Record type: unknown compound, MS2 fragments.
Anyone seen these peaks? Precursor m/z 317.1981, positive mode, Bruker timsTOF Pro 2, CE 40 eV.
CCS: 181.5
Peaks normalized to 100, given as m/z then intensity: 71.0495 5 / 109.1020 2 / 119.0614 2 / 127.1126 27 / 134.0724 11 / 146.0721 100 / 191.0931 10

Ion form [M+H]+; neutral M computed as 317.1981 - 1.0073 = 316.1908.
Neutral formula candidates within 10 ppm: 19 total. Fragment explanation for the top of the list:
C14H25FN4O3 -0.8 ppm, 93%
C15H29N2O3P -2.4 ppm, 100%
C17H24N4O2 +2.8 ppm, 100%
C16H29ClN2O2 -2.9 ppm, 100%
C10H21FN10O +7.7 ppm, 93%
Parsimony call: C17H24N4O2 (+2.8 ppm, RDBE 8) beats C15H29N2O3P, which covers the fragments equally but needs more heteroatom kinds.
Breaking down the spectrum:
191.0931 C9H11N4O+, loss of C8H14O
146.0721 C8H8N3+, loss of C9H17NO2
134.0724 C7H8N3+, loss of C10H17NO2
127.1126 C8H15O+, loss of C9H10N4O
71.0495 C4H7O+, loss of C13H18N4O
Identified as Cc1nn(CC(=O)NC(C)(C)C2CCCCO2)c2ncccc12 (molecular formula C17H24N4O2).
